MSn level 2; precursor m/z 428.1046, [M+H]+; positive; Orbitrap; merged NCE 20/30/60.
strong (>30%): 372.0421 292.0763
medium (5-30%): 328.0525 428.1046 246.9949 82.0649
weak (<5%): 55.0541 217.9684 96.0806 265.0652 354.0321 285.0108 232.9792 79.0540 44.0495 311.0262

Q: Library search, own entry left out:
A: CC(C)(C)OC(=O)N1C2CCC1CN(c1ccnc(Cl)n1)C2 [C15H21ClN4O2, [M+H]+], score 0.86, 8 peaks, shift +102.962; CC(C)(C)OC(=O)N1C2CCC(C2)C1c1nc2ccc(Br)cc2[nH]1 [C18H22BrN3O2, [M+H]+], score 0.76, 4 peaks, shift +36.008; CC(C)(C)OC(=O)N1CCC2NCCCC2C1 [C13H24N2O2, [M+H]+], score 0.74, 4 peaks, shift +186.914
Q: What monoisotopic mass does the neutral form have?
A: 427.0978
Q: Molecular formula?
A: C18H20Cl2FN5O2
Q: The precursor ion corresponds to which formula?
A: C18H21Cl2FN5O2+
Q: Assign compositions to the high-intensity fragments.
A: 372.0421 C14H13Cl2FN5O2+, 328.0525 C13H13Cl2FN5+, 292.0763 C13H12ClFN5+
Q: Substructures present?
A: carbamate; pyridine; piperazine; pyrrolidine; pyrimidine; aryl fluoride; aryl chloride
Q: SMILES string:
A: CC(C)(C)OC(=O)N1C2CCC1CN(c1nc(Cl)nc3c(F)c(Cl)ncc13)C2
Q: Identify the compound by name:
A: TERT-BUTYL 3-(2,7-DICHLORO-8-FLUOROPYRIDO[4,3-D]PYRIMIDIN-4-YL)-3,8-DIAZABICYCLO[3.2.1]OCTANE-8-CARBOXYLATE
